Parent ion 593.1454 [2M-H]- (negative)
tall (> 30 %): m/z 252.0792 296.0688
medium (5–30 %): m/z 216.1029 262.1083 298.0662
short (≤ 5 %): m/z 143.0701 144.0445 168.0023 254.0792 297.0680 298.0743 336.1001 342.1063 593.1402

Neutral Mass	297.0768
Formula	C14H16ClNO4
Fragments	296.0688 C14H15ClNO4-, 252.0792 C13H15ClNO2-, 216.1029 C13H14NO2-
Rdbe	7
Smiles	CC(OCC1CC1)C(=O)Nc1ccc(Cl)c(C(=O)O)c1
Name	2-chloro-5-[2-(cyclopropylmethoxy)propanamido]benzoic acid
Instrument	Bruker timsTOF Pro 2
Collision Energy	20/40/60 eV combined
Ccs	234.2
